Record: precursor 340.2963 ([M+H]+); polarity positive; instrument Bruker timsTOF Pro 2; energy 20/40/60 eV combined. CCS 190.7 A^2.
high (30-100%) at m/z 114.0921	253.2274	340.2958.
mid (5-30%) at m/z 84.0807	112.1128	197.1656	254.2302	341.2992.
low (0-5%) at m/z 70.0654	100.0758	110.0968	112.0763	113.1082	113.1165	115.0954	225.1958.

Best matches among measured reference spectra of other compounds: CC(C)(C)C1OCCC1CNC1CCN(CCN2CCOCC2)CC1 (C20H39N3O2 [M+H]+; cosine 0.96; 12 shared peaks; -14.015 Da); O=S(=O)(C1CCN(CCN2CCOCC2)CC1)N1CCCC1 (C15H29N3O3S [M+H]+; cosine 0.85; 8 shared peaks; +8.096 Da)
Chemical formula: C19H37N3O2
Annotate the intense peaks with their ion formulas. 253.2274 C15H29N2O+; 197.1656 C11H21N2O+; 114.0921 C6H12NO+; 112.1128 C7H14N+; 100.0758 C5H10NO+; 84.0807 C5H10N+; 70.0654 C4H8N+
SMILES: CC(C)C1OCCC1CNC1CCN(CCN2CCOCC2)CC1
